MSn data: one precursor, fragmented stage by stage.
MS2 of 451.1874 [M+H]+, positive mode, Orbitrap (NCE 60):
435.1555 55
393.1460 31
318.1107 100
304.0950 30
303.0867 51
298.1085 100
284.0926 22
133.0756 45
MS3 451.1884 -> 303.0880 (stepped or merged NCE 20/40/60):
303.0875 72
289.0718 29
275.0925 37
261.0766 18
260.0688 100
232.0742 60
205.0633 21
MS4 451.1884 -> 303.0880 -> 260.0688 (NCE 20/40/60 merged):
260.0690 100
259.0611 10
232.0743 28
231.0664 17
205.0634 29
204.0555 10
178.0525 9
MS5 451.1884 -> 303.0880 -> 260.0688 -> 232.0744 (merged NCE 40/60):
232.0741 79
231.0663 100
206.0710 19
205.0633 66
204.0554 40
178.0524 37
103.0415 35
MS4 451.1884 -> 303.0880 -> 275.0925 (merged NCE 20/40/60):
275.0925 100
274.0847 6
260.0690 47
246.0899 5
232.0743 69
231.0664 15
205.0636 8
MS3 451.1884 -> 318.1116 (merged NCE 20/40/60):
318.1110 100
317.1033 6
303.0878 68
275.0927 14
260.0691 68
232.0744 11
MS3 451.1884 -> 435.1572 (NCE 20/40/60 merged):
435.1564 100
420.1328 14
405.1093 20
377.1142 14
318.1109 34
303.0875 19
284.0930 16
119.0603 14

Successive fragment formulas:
C26H23N6O2+ -(C9H12N2)-> C17H11N4O2+ -(CO)-> C16H11N4O+
C26H23N6O2+ -(C8H9N2)-> C18H14N4O2+
C26H23N6O2+ -(CH4)-> C25H19N6O2+
formula: C26H22N6O2
smiles: COc1cc(OC)cc(-n2c(N)c(-c3nc4ccccc4n3C)c3nc4ccccc4nc32)c1
